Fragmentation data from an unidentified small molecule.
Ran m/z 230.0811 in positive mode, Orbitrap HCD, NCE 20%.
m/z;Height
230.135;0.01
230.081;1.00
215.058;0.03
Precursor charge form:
[M+H]+
What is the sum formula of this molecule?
C13H11NO3
Identity:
Evolitrine
Top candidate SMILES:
COc1ccc2c(OC)c3ccoc3nc2c1
List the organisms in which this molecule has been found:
Sarcomelicope argyrophylla, Drummondita calida, Boronia pinnata and 11 more
